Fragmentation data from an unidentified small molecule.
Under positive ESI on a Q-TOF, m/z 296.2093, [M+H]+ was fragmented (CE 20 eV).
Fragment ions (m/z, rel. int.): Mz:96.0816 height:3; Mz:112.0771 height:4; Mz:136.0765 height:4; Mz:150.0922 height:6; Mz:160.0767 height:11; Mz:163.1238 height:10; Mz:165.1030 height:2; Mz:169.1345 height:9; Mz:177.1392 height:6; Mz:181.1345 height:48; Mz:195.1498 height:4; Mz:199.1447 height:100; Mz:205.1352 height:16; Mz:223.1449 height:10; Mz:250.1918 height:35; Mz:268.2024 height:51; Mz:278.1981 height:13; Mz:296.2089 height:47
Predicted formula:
C14H25N5O2
Proposed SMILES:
CCn1nncc1CN1CCCC(O)(CC(=O)N(C)C)C1
